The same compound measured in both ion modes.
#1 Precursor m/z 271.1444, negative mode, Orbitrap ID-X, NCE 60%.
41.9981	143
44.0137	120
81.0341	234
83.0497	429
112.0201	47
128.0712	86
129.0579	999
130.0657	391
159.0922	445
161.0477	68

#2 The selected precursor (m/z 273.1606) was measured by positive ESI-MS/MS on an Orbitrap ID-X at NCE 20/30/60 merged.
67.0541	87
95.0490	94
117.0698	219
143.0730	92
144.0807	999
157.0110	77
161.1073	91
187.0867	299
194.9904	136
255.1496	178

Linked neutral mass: 272.1517 from 271.1444 as [M-H]-; 272.1533 from 273.1606 as [M+H]+
- What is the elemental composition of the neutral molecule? C16H20N2O2
- Note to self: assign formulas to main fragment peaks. from the [M-H]- precursor, 159.0922 C10H11N2-; 130.0657 C9H8N-; 129.0579 C9H7N-; 83.0497 C5H7O-; 81.0341 C5H5O-
- Which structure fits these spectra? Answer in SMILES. O=C(NCCc1ccc2[nH]ccc2c1)C1(O)CCCC1
